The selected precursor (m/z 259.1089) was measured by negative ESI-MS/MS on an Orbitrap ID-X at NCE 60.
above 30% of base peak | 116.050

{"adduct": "[M-H]-", "formula": "C14H16N2O3", "rdbe": "8", "class": "Organic acids and derivatives > Carboxylic acids and derivatives > Amino acids, peptides, and analogues", "smiles": "CCCC(NC(=O)c1cc2ccccc2[nH]1)C(=O)O"}
